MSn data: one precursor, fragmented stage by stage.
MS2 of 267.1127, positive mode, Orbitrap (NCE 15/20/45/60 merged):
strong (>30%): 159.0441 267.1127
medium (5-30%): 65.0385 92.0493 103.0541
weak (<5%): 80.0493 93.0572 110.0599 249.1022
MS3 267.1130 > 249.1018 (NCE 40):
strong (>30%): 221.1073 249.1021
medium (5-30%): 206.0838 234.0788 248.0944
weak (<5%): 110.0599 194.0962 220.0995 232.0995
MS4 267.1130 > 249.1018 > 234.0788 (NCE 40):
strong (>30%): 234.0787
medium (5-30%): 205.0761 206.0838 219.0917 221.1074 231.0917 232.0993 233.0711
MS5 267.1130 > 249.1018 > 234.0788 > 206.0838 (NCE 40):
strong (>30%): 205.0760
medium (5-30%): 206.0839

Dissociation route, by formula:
C16H15N2O2+ -(H2O)-> C16H13N2O+ -(CH3)-> C15H10N2O+ -(CO)-> C14H10N2+
{"adduct": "[M+H]+", "formula": "C16H14N2O2", "smiles": "C(=O)(NCc1cccnc1)c1cc2cccc(C)c2o1"}
